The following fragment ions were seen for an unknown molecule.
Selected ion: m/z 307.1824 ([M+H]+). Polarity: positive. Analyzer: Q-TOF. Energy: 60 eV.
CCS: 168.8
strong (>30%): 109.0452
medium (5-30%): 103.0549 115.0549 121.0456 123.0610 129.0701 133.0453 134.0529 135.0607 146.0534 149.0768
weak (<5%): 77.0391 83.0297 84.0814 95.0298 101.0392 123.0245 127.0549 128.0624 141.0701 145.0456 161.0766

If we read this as [M+H]+, the neutral should be 307.1824 - 1.0073 = 306.1751 Da.
Neutral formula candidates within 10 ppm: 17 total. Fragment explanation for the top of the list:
C10H23FN8S +0.3 ppm, 50%
C17H23FN2O2 +2.5 ppm, 100%
C10H20F2N8O +7.5 ppm, 67%
C12H21F3N6 -9.3 ppm, 66%
Looks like C17H23FN2O2 is the answer: fragments fit, +2.5 ppm, RDBE 7.
Major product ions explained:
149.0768 C10H10F+, loss of C7H14N2O2
146.0534 C10H7F+, loss of C7H17N2O2
135.0607 C9H8F+, loss of C8H16N2O2
134.0529 C9H7F+, loss of C8H17N2O2
133.0453 C9H6F+, loss of C8H18N2O2
121.0456 C8H6F+, loss of C9H18N2O2
109.0452 C7H6F+, loss of C10H18N2O2; fluorobenzyl
Correct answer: NCC1CCN(C(=O)C2(c3cccc(F)c3)CCOCC2)C1 with formula C17H23FN2O2
